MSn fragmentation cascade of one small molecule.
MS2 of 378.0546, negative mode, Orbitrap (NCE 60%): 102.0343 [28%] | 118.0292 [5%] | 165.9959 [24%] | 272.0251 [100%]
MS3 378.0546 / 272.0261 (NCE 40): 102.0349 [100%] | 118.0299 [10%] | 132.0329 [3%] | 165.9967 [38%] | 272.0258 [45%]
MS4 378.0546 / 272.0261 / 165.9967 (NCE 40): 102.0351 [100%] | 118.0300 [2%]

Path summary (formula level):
C19H12N3O4S-, minus C6H4NO gives C13H8N2O3S-, minus C6H4NO gives C7H4NO2S-
{"adduct": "[M-H]-", "formula": "C19H13N3O4S", "smiles": "O=C(Oc1ccc(NC2=NS(=O)(=O)c3ccccc32)cc1)c1cccnc1"}
